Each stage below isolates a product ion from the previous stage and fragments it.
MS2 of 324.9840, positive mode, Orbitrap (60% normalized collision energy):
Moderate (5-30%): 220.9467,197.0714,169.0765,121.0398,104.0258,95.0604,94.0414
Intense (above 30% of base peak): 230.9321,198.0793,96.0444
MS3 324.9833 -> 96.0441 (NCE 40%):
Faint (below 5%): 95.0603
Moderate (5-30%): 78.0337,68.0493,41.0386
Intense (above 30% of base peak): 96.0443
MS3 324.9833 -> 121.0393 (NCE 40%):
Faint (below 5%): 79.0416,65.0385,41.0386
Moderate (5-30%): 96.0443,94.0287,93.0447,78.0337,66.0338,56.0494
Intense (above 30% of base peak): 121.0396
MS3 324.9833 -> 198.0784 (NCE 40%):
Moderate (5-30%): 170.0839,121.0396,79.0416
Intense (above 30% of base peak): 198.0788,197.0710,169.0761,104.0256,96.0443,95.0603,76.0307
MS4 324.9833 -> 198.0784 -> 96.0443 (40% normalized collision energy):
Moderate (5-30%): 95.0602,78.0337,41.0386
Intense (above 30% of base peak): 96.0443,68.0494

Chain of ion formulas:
C12H10IN2O+ -(C6H5I)-> C6H5N2O+
C12H10IN2O+ -(I)-> C12H10N2O+
Q: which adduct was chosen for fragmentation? [M+H]+
Neutral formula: C12H9IN2O
Translate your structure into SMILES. O=C(Nc1cccnc1)c1cccc(I)c1
Identified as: 3-iodo-N-(pyridin-3-yl)benzamide
